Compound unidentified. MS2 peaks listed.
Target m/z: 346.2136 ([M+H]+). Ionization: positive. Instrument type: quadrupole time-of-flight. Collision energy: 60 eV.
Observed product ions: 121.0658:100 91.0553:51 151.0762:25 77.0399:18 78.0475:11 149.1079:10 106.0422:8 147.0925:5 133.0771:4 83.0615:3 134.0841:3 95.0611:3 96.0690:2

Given [M+H]+, one obtains M = 346.2136 - 1.0073 = 345.2063 Da.
26 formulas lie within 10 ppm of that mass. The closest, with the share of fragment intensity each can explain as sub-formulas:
C12H27N9OS +1.1 ppm, 100%
C19H27N3O3 +3.1 ppm, 100%
C13H28N7O2P +6.1 ppm, 100%
C14H25F2N7O -7.4 ppm, 100%
Candidate C19H27N3O3 preferred (+3.1 ppm, RDBE 8); candidates such as C12H27N9OS achieve the same coverage only with more heteroatom kinds.
Top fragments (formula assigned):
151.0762 C9H11O2+, loss of C10H17N3O
121.0658 C8H9O+, loss of C11H19N3O2; methoxybenzyl
91.0553 C7H7+, loss of C12H21N3O3; benzyl/tropylium
78.0475 C6H6+, loss of C13H22N3O3
77.0399 C6H5+, loss of C13H23N3O3; phenyl
Structural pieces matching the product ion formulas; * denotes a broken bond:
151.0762 *Cc1ccc(OC)cc1OC
With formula C19H27N3O3, the structure that explains the spectrum is c1(OC)cc(OC)ccc1CNC(c1nccn1C)C1CCOCC1.
